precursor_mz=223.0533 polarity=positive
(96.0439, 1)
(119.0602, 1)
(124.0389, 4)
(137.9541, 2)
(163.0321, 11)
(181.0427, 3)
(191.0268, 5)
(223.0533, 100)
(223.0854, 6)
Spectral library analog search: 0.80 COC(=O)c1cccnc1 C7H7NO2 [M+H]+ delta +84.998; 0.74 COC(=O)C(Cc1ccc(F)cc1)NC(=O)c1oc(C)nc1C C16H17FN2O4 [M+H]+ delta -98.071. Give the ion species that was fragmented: [M+H]+. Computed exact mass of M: 222.0463. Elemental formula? C10H10N2O2S. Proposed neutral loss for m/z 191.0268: CH4O. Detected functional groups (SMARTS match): carboxylic acid; pyridine; thiophene. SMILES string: Cc1cc(C)c2c(N)c(C(=O)O)sc2n1. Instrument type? Orbitrap ID-X. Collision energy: 20% (normalized).
